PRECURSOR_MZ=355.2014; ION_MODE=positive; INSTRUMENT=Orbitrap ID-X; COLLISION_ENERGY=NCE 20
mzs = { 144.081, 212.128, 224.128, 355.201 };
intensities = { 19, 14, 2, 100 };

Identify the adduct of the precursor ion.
[M+H]+
Which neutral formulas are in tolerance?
C21H26N2O3 (-0.6 ppm), C18H30ClF3O (+1.1 ppm), C13H28ClFN6O2 (-1.4 ppm), C16H29F3N2OS (-3.2 ppm), C14H23FN8O2 (+3.7 ppm); 19 CHNOPSFCl formulas within 5 ppm
Anyone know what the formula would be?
C21H26N2O3
Write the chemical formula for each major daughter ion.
212.128 C11H18NO3+; 144.081 C10H10N+
Into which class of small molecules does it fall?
Alkaloids and derivatives / Yohimbine alkaloids
Natural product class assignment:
Alkaloids > Tryptophan alkaloids
Compound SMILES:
COC(=O)C1C(O)CCC2CN3CCc4c([nH]c5ccccc45)C3CC21
Family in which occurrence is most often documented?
Apocynaceae
